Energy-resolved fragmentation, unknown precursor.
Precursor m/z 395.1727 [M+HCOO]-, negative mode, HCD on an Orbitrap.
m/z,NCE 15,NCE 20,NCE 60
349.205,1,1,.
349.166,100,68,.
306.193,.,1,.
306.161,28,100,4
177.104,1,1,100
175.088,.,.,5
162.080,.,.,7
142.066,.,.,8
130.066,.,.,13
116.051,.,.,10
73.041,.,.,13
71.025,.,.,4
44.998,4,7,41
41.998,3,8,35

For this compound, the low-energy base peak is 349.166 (C20H21N4O2-) and the high-energy base peak is 177.104 (C10H13N2O-).
FRAGMENTS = 349.166 C20H21N4O2-, 306.161 C19H20N3O-, 177.104 C10H13N2O-, 130.066 C9H8N-, 116.051 C8H6N-, 73.041 C2H5N2O-, 41.998 CNO-
FORMULA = C20H22N4O2
SMILES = CC(NC(=O)C(Cc1c[nH]c2ccccc12)NC(N)=O)c1ccccc1
